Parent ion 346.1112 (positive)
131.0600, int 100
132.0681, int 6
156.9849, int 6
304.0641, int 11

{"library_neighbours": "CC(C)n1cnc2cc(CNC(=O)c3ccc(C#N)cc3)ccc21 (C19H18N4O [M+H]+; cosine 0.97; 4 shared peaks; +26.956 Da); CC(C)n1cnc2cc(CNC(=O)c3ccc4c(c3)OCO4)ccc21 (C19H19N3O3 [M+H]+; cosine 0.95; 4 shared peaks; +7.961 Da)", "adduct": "[M+H]+", "candidate_formulas": "C9H18F6N3O2P (-0.5 ppm), C11H25ClN3O3PS (-1.0 ppm), C18H17ClFN3O (-1.4 ppm), C13H14F3N5O3 (-2.8 ppm), C11H14ClF2N9 (+3.0 ppm); 36 CHNOPSFCl formulas within 5 ppm", "formula": "C18H17ClFN3O", "fragments": "156.9849 C7H3ClFO+; 132.0681 C8H8N2+; 131.0600 C8H7N2+", "name": "2-CHLORO-6-FLUORO-N-{[1-(PROPAN-2-YL)-1H-1,3-BENZODIAZOL-5-YL]METHYL}BENZAMIDE", "smiles": "CC(C)n1cnc2cc(CNC(=O)c3c(F)cccc3Cl)ccc21", "instrument": "Orbitrap ID-X", "collision_energy": "NCE 60"}
